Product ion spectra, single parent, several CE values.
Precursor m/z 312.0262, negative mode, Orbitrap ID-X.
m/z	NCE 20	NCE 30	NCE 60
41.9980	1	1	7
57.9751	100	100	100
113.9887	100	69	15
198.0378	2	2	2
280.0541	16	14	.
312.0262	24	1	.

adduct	[M-H]-
fragments	280.0541 C15H10N3OS-, 113.9887 C3H2N2OS-
formula	C15H11N3OS2
smiles	S=c1[nH]nc(CN2c3ccccc3Sc3ccccc32)o1
